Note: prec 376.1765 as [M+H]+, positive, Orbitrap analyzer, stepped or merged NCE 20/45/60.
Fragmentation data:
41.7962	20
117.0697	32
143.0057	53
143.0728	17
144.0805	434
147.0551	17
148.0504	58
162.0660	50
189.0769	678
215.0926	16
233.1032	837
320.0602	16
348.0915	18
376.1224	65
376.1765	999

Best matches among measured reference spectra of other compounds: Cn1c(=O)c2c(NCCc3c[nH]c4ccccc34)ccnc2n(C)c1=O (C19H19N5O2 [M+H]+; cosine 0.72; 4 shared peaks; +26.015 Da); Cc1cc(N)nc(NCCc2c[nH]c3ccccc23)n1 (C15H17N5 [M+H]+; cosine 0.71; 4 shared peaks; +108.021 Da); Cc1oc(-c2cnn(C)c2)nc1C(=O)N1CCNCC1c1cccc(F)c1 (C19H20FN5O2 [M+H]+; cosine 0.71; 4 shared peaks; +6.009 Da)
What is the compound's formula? C21H21N5O2
SMILES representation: O=c1c2cnc(N3CCOCC3)nc2ccn1CCc1c[nH]c2ccccc12
